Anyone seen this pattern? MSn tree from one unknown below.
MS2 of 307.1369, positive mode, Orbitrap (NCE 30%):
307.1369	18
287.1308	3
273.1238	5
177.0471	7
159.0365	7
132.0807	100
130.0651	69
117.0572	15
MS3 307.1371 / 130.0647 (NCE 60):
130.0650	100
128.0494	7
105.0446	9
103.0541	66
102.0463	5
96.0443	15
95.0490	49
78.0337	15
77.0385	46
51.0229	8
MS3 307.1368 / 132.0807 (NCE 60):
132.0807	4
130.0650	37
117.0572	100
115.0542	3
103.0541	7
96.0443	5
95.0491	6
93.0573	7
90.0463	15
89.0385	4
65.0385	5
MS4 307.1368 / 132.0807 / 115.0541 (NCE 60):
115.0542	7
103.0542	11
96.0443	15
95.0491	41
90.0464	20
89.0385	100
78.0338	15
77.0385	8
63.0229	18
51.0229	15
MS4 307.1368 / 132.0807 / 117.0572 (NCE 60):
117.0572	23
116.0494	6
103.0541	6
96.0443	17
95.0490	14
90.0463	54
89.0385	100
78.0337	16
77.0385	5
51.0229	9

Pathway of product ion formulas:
C15H17F2N4O+, minus C6H9F2N3O gives C9H8N+
C15H17F2N4O+, minus C6H7F2N3O gives C9H10N+, minus H3N gives C9H7+
C15H17F2N4O+, minus C6H7F2N3O gives C9H10N+, minus CH3 gives C8H7N+
1. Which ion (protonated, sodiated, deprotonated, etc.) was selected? [M+H]+
2. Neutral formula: C15H16F2N4O
3. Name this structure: N-[cyclopropyl(pyridin-3-yl)methyl]-5-(difluoromethyl)-1-methyl-1H-pyrazole-3-carboxamide
4. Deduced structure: c1(C(F)F)cc(C(=O)NC(c2cccnc2)C2CC2)nn1C
